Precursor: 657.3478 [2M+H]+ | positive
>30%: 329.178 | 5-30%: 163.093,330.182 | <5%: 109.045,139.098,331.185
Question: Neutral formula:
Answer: C18H21FN4O
Question: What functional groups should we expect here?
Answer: amide; benzene ring; aryl fluoride
Question: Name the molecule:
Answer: 7-[1-(2-fluorophenyl)cyclopentanecarbonyl]-3-methyl-5H,6H,7H,8H-[1,2,4]triazolo[4,3-a]pyrazine
Question: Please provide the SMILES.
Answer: C(=O)(N1CCn2c(C)nnc2C1)C1(c2ccccc2F)CCCC1
Question: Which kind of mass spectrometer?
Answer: Bruker timsTOF Pro 2
Question: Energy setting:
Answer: stepped 20/40/60 eV
Question: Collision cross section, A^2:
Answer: 249.1
